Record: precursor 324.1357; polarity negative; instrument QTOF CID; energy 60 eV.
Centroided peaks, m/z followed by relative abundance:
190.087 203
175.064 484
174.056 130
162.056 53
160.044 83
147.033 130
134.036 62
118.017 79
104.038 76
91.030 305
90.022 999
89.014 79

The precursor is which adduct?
[M-H]-
What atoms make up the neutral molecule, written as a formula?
C18H19N3O3
What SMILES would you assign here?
c1[nH]c(C(=O)N2CCC(c3cc(OC)cc(OC)c3)C2)cc1C#N
Annotated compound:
5-[3-(3,5-dimethoxyphenyl)pyrrolidine-1-carbonyl]-1H-pyrrole-3-carbonitrile
